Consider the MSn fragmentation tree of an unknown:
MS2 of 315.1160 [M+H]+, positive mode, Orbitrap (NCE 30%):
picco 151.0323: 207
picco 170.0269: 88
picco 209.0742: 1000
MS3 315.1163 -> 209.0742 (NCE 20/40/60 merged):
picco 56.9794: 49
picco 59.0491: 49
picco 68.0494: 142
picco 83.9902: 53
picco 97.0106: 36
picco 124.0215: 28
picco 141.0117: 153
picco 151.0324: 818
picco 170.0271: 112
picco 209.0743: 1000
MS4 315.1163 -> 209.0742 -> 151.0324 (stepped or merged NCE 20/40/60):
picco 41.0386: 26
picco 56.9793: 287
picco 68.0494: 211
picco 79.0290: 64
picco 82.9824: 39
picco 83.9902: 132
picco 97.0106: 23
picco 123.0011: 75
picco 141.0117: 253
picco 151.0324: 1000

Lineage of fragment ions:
C17H19N2O2S+ -(C7H6O)-> C10H13N2OS+ -(C3H6O)-> C7H7N2S+
1. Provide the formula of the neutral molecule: C17H18N2O2S
2. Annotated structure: CC1COc2ccccc2CN1C(=O)c1csc(C2CC2)n1
3. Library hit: 4-(2-cyclopropyl-1,3-thiazole-4-carbonyl)-3-methyl-2,3,4,5-tetrahydro-1,4-benzoxazepine
